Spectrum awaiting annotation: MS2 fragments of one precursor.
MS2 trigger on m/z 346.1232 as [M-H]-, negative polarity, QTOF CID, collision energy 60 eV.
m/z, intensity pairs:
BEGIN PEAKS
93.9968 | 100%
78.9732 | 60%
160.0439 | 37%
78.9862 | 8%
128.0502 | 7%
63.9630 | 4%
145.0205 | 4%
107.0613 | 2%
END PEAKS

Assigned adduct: [M-H]-. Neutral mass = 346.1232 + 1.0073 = 347.1305 Da.
Even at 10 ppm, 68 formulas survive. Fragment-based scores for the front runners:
C17H21N3O3S +0.3 ppm, 100%
C11H22N7O2PS +3.3 ppm, 100%
C15H26NO4PS -4.4 ppm, 100%
C10H18FN9O2S +4.8 ppm, 100%
Tie-break: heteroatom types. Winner C17H21N3O3S (+0.3 ppm, RDBE 9); runner-up C11H22N7O2PS needs more element kinds.
Product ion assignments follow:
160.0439 C6H10NO2S-, loss of C11H10N2O
93.9968 CH4NO2S-, loss of C16H16N2O
78.9862 CH3O2S-, loss of C16H17N3O
78.9732 HNO2S-, loss of C17H19N2O
63.9630 O2S-, loss of C17H20N3O
Structural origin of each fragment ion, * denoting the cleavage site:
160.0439 *C1CCCC1NS(C)(=O)=O
93.9968 *NS(C)(=O)=O
78.9862 *S(C)(=O)=O
78.9732 *NS(*)(=O)=O
Output: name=N-[(2-methanesulfonamidocyclopentyl)methyl]isoquinoline-1-carboxamide; formula=C17H21N3O3S; smiles=CS(=O)(=O)NC1CCCC1CNC(=O)c1nccc2ccccc12
Spatial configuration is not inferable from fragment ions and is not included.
